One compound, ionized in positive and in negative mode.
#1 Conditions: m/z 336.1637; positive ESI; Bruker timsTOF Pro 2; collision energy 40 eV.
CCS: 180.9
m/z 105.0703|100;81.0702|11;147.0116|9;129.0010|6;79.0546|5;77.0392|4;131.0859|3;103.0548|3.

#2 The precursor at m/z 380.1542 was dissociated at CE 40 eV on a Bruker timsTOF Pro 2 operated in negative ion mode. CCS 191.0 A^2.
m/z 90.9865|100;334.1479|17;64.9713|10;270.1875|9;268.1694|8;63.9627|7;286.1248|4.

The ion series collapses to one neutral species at 335.1564 from 336.1637 as [M+H]+, 335.1560 from 380.1542 as [M+HCOO]-.
- Molecular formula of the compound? C18H25NO3S
- Assigned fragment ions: from the [M+HCOO]- precursor, 334.1479 C18H24NO3S-, 270.1875 C18H24NO-, 268.1694 C18H22NO-, 90.9865 C2H3O2S-, 64.9713 HO2S-
- Can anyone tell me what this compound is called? N-{[1-(3-methylphenyl)cyclopentyl]methyl}-1,1-dioxo-1lambda6-thiolane-3-carboxamide
- Connectivity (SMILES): c1c(C)cccc1C1(CNC(=O)C2CCS(=O)(=O)C2)CCCC1
